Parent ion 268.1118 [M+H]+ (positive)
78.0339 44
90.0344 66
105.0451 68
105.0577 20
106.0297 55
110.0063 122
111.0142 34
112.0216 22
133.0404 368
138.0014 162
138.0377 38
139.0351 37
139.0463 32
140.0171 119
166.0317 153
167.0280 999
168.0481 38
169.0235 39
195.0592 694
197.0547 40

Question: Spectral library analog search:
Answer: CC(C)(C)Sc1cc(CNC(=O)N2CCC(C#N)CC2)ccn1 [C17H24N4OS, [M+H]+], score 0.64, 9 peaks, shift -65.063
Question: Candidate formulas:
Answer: C12H14F5N (-0.4 ppm), C10H11F2N7 (+0.5 ppm), C12H17N3O2S (+1.4 ppm), C11H22ClNO2S (-5.4 ppm); 20 CHNOPSFCl formulas within 10 ppm
Question: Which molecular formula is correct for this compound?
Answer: C12H17N3O2S
Question: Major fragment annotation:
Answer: 195.0592 C9H11N2OS+; 167.0280 C7H7N2OS+; 166.0317 C8H8NOS+; 140.0171 C6H6NOS+; 138.0014 C6H4NOS+; 133.0404 C7H5N2O+; 110.0063 C5H4NS+; 105.0451 C6H5N2+
Question: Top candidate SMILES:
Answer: CCSc1ccc(C(=O)NCC(=O)N(C)C)cn1
Question: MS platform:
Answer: Bruker timsTOF Pro 2
Question: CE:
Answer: 40 eV
Question: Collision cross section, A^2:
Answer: 167.4
